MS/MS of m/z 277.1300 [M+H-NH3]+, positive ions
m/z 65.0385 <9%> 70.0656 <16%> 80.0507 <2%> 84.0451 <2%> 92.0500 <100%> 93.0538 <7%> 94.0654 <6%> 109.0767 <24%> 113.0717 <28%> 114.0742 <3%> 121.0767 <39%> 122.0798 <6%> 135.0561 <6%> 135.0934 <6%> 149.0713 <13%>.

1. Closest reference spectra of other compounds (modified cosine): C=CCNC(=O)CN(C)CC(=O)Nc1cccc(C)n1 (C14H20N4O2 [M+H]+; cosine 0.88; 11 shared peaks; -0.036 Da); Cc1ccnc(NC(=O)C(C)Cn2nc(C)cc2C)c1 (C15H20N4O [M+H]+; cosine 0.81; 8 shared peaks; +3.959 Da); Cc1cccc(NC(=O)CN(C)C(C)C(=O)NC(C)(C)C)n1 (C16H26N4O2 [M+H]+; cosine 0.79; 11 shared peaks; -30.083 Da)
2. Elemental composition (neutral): C13H19N5O3
3. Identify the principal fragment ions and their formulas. 121.0767 C7H9N2+, 113.0717 C5H9N2O+, 109.0767 C6H9N2+, 92.0500 C6H6N+, 70.0656 C4H8N+
4. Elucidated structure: Cc1cccc(NC(=O)CN(C)C(C)C(=O)NC(N)=O)n1
5. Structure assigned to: 2-{[1-(carbamoylamino)-1-oxopropan-2-yl](methyl)amino}-N-(6-methylpyridin-2-yl)acetamide
6. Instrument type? Bruker timsTOF Pro 2
7. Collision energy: 60 eV
8. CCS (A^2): 161.8
